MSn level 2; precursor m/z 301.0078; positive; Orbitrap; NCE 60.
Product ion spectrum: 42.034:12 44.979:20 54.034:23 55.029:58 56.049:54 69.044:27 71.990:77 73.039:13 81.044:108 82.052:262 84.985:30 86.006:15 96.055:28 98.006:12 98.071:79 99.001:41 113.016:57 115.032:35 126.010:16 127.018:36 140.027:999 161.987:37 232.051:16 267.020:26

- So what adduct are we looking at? [M+H]+
- Neutral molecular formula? C11H10Cl2N4S
- Which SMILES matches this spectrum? Cc1cc2n(n1)SC(Nc1cc(Cl)ccc1Cl)N2
